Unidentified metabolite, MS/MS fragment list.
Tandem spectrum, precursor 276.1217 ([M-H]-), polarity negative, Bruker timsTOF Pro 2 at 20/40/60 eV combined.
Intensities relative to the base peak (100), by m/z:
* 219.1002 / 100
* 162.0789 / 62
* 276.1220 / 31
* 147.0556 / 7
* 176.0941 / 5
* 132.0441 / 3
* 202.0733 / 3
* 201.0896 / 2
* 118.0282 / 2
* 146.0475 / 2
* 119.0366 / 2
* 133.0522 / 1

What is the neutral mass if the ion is [M-H]-? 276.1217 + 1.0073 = 277.1290 Da.
formula_candidates=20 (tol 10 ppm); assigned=C11H15N7O2; error=+0.9 ppm; rdbe=8
Assigned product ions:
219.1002 C9H11N6O-, loss of C2H3NO
176.0941 C8H10N5-, loss of C3H4N2O2
162.0789 C7H8N5-, loss of C4H6N2O2
Give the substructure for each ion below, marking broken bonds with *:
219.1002 *NC(=O)Cn1cnc2c(N(C)C)ncnc21
176.0941 *Cn1cnc2c(N(C)C)ncnc21
162.0789 *n1cnc2c(N(C)C)ncnc21
Best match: 1-{2-[6-(dimethylamino)-9H-purin-9-yl]acetyl}-3-methylurea (C11H15N7O2), SMILES CNC(=O)NC(=O)Cn1cnc2c(N(C)C)ncnc21
